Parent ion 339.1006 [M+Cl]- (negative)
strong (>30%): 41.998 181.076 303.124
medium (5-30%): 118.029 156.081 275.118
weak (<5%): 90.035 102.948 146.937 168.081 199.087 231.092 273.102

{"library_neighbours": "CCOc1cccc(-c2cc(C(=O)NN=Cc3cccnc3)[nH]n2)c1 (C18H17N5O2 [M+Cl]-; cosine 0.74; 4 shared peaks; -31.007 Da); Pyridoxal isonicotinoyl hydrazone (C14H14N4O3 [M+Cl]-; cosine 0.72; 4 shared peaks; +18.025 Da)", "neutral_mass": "304.1324", "candidate_formulas": "C11H21N4O4P (+3.8 ppm), C18H16N4O (-4.0 ppm), C12H20F4O4 (+4.7 ppm); 20 CHNOPSFCl formulas within 5 ppm", "formula": "C18H16N4O", "smiles": "Cc1ccc2nc(C)c(C(=O)NN=Cc3cccnc3)cc2c1", "name": "2,6-dimethyl-N'-(3-pyridinylmethylene)-3-quinolinecarbohydrazide", "instrument": "Orbitrap ID-X, MSn scans merged into one pseudo-MS2", "collision_energy": "stepped or merged NCE 15/20/40/60"}
